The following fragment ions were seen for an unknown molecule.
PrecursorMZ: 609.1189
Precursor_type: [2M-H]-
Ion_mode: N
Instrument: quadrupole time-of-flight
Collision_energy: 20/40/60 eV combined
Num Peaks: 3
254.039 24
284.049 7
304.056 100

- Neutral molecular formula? C13H14ClF2NO3
- Inferred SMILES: FC1(F)CCN(C(=O)c2cc(O)ccc2Cl)CC1CO
